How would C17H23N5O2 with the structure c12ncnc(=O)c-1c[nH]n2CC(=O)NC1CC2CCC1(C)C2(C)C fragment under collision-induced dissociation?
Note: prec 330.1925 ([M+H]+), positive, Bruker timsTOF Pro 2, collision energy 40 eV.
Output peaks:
(67.055,3) [C5H7+]  (79.055,12) [C6H7+]  (81.070,100) [C6H9+]  (95.086,31) [C7H11+]  (137.047,6) [C5H5N4O+]  (137.133,18) [C10H17+]  (149.047,31) [C6H5N4O+]  (177.042,2) [C7H5N4O2+]  (194.068,19) [C7H8N5O2+]
Collision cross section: 186.7
